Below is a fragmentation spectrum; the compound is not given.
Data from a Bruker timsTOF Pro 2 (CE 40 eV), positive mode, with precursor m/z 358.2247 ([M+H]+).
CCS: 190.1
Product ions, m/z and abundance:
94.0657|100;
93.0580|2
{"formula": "C19H27N5O2", "smiles": "Cn1cccc1CN1CCCC(n2ncc(N3CCOCC3)cc2=O)C1", "name": "2-{1-[(1-methyl-1H-pyrrol-2-yl)methyl]piperidin-3-yl}-5-(morpholin-4-yl)-2,3-dihydropyridazin-3-one"}
